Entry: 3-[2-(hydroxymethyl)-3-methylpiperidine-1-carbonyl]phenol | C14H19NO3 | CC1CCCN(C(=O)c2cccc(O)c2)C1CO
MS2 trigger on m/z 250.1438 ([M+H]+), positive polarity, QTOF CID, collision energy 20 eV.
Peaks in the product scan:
strong (>30%): 112.113 121.029 250.145
medium (5-30%): 232.134
weak (<5%): 93.034
CCS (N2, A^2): 156.2
